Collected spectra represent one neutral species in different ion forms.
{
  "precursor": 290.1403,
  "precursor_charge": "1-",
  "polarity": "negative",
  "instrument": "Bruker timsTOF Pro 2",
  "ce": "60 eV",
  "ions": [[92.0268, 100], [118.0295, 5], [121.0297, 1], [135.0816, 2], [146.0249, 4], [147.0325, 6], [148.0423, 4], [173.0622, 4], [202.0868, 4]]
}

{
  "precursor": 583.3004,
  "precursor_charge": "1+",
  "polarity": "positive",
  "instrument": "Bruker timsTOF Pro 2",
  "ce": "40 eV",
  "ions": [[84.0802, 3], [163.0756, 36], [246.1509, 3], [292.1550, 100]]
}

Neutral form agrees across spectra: 291.1476 from 290.1403 as [M-H]-; 291.1466 from 583.3004 as [2M+H]+.
FORMULA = C16H21NO4
FRAGMENTS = from the [M-H]- precursor, 173.0622 C11H9O2-, 148.0423 C8H6NO2-, 147.0325 C8H5NO2-, 118.0295 C7H4NO-, 92.0268 C6H4O-
SMILES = CCCOc1cccc(C(=O)N2CCC(C)(C(=O)O)C2)c1
NAME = 3-methyl-1-(3-propoxybenzoyl)pyrrolidine-3-carboxylic acid
